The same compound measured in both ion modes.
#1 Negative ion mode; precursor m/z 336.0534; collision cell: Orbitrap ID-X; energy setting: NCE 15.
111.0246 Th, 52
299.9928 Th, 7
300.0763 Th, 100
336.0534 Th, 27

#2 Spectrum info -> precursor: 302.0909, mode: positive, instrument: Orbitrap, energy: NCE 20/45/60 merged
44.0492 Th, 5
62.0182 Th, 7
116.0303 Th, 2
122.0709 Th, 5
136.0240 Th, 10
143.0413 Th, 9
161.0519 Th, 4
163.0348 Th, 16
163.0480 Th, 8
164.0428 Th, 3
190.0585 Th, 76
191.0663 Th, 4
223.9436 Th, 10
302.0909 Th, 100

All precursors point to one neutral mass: 301.0840 from 336.0534 as [M+Cl]-; 301.0836 from 302.0909 as [M+H]+.
Q: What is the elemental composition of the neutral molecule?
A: C13H11F4N3O
Q: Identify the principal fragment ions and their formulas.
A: from the [M+H]+ precursor, 190.0585 C7H7F3N3+, 164.0428 C5H5F3N3+, 143.0413 C6H5F2N2+, 122.0709 C6H8N3+, 44.0492 C2H6N+
Q: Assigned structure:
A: Fc1ccc(OCCNc2cc(C(F)(F)F)ncn2)cc1
